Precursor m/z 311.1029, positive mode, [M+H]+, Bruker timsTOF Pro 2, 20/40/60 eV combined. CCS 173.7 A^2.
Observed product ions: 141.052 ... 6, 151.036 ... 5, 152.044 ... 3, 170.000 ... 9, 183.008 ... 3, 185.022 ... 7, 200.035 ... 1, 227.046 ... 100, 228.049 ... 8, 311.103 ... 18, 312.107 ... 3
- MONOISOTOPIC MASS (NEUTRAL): 310.0951
- Provide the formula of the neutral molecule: C15H16F2N2OS
- Inferred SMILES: CCC(C)C(=O)Nc1nc(-c2ccc(F)c(F)c2)c(C)s1
